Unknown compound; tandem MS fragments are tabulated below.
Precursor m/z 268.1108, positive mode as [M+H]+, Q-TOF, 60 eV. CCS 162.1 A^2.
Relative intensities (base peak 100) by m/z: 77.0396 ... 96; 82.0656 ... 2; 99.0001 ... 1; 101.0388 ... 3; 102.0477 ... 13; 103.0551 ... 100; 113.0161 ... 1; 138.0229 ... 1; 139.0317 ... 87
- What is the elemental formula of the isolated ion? C14H19ClNO2+
- Precursor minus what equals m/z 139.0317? C6H11NO2
- Top-ranked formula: C14H18ClNO2
- Report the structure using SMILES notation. Cc1ccc(CN2CCC(C(=O)O)CC2)cc1Cl
